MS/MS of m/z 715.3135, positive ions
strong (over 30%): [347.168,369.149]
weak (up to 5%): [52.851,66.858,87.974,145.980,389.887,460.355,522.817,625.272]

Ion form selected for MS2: [2M+Na]+
Assigned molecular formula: C18H20F2N4O
Instrument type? Bruker timsTOF Pro 2
Energy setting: 20 eV
CCS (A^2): 248.8
